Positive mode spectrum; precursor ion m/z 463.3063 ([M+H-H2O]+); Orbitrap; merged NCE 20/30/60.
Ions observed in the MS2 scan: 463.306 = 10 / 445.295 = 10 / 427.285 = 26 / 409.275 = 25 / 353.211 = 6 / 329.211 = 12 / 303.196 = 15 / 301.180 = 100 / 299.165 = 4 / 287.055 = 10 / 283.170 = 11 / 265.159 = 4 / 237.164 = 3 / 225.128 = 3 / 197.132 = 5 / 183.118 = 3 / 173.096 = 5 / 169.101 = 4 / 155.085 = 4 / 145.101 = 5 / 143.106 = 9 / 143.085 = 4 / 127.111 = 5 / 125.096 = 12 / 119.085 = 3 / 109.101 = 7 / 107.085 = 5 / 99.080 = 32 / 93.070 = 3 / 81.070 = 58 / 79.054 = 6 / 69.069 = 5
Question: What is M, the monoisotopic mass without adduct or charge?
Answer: 480.3087
Question: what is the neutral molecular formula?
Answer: C27H44O7
Question: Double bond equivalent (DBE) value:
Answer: 6
Question: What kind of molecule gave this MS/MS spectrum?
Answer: Lipids and lipid-like molecules > Steroids and steroid derivatives > Bile acids, alcohols and derivatives
Question: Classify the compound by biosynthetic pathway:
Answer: Terpenoids / Steroids / Ecdysteroids
Question: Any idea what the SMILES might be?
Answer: CC(C)(O)CCC(O)C(C)(O)C1CCC2(O)C3=CC(=O)C4CC(O)C(O)CC4(C)C3CCC12C
Question: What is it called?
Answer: 20-HYDROXYECDYSONE
Question: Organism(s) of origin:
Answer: Rhaponticum carthamoides, Ajuga reptans, Rhaponticum integrifolium, Spinacia oleracea and 95 more
